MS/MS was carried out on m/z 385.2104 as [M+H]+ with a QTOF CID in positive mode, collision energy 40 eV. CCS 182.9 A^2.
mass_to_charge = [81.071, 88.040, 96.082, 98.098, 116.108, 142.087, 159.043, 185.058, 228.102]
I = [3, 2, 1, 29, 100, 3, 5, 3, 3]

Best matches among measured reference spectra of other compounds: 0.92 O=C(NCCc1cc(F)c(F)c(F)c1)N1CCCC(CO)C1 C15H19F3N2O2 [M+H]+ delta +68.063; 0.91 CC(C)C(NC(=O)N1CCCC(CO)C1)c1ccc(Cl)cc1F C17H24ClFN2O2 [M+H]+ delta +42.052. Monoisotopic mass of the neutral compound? 384.2025. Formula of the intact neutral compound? C20H27F3N2O2. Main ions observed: 185.058 C10H8F3+; 116.108 C6H14NO+; 98.098 C6H12N+. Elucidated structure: O=C(NCC1(c2cccc(C(F)(F)F)c2)CCCC1)N1CCCC(CO)C1.
